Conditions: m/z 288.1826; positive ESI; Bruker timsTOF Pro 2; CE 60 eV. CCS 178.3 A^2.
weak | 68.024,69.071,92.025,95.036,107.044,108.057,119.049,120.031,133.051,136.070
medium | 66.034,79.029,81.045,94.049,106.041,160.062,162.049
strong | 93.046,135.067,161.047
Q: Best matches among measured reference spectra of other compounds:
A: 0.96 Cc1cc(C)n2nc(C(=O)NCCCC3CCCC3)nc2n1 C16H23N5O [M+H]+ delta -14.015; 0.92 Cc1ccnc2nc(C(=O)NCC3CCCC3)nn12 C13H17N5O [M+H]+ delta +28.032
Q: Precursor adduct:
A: [M+H]+
Q: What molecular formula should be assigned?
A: C15H21N5O
Q: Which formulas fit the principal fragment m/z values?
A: 161.047 C7H5N4O+, 160.062 C7H6N5+, 135.067 C6H7N4+, 69.071 C5H9+, 66.034 C4H4N+
Q: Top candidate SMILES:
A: Cc1ccnc2nc(C(=O)NCCCC3CCCC3)nn12
